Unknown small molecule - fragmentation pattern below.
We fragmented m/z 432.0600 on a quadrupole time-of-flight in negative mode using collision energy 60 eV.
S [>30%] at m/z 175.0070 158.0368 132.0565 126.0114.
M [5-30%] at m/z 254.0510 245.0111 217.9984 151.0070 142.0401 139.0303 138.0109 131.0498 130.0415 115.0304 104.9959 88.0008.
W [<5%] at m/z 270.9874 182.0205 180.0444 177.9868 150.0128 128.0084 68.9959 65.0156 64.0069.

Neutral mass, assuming [M-H]-: 432.0600 + 1.0073 = 433.0673 Da.
Elemental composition C18H11ClF3N7O (+1.6 ppm, RDBE 15), picked from 292 formulas within 10 ppm.
Fragment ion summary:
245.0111 C10H5ClF3N2-, loss of C8H5N5O
175.0070 C9H4ClN2-, loss of C9H6F3N5O
139.0303 C9H3N2-, loss of C9H7ClF3N5O
130.0415 C7H4N3-, loss of C11H6ClF3N4O
Taken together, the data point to O=C(Nc1ccc(-n2cnnn2)cc1)c1cnn(-c2ccc(Cl)cc2)c1C(F)(F)F (C18H11ClF3N7O).
